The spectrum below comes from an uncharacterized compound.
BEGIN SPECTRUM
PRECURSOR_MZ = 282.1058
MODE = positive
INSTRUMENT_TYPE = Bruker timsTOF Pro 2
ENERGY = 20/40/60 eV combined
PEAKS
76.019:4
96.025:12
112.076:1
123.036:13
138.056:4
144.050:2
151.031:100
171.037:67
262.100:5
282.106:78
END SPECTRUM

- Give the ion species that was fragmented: [M+H]+
- Proposed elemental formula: C13H13F2N3O2
- Assigned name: N-[6-(difluoromethyl)pyridin-3-yl]-5-propyl-1,2-oxazole-3-carboxamide
- What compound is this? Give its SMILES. CCCc1cc(C(=O)Nc2ccc(C(F)F)nc2)no1
